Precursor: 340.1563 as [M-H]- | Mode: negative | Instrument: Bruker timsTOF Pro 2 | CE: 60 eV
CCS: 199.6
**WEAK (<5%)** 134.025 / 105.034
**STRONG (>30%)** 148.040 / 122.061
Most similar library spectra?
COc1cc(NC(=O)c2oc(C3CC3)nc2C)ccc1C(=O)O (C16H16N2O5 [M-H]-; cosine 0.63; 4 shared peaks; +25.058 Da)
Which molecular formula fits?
C20H23NO4
Exercise: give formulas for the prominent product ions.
148.040 C8H6NO2-; 122.061 C7H8NO-
Identify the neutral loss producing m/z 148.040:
C12H16O2
Compound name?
2-{2-methyl-5-[2-(4-methylphenyl)propanamido]phenoxy}propanoic acid
Top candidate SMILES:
Cc1ccc(C(C)C(=O)Nc2ccc(C)c(OC(C)C(=O)O)c2)cc1
